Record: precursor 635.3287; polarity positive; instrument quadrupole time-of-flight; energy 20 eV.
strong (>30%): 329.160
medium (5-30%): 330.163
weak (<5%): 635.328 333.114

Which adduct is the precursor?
[2M+Na]+
Composition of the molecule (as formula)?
C15H22N4O3
